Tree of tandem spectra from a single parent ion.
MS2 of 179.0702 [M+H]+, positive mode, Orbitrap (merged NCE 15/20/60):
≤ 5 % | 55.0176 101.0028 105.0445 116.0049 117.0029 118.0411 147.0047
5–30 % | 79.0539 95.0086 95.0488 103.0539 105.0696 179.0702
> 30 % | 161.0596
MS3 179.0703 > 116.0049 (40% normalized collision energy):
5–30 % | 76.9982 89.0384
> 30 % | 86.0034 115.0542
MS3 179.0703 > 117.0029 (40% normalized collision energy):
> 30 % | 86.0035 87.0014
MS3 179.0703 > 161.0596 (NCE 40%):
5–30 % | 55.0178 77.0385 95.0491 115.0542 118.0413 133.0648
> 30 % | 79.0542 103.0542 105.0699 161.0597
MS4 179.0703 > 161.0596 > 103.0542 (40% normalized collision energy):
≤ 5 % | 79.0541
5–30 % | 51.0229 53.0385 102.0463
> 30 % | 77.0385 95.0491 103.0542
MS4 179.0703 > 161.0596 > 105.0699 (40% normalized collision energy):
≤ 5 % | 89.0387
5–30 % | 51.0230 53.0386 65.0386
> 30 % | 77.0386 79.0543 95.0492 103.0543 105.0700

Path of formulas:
C10H11O3+ -(H2O)-> C10H9O2+ -(C2H2O2)-> C8H7+
C10H11O3+ -(H2O)-> C10H9O2+ -(C2O2)-> C8H9+
Formula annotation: C10H10O3. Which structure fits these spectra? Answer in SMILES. Cc1cc2c(c(C(=O)O)c1)OCC2.
